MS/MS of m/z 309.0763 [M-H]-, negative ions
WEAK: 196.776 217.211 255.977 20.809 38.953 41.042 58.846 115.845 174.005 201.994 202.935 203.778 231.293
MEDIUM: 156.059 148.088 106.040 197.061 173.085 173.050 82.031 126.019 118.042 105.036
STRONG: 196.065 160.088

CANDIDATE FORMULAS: C13H15ClN4O3 (+1.0 ppm), C7H17ClF2N4O5 (-6.4 ppm), C10H15FN2O8 (+7.5 ppm), C12H16F2O7 (-9.1 ppm); 66 CHNOPSFCl formulas within 10 ppm
FORMULA: C13H15ClN4O3
SMILES: O=C(NC1(C(=O)O)CC1)c1nc(N2CCCC2)ncc1Cl
NAME: 1-[5-chloro-2-(pyrrolidin-1-yl)pyrimidine-4-amido]cyclopropane-1-carboxylic acid
INSTRUMENT: Bruker timsTOF Pro 2
COLLISION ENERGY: 60 eV
CCS: 236.9
